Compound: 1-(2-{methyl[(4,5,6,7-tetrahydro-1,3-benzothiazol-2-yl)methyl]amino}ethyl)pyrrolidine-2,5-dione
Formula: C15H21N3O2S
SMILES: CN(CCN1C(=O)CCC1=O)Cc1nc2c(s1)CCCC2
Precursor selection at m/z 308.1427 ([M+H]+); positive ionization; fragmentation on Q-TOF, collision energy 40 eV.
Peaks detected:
peak_mz   I(rel)    label
152.053   100       C8H10NS+
126.055   22        C6H8NO2+
169.097   6         C8H13N2O2+
111.026   5
119.073   2
CCS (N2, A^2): 168.6
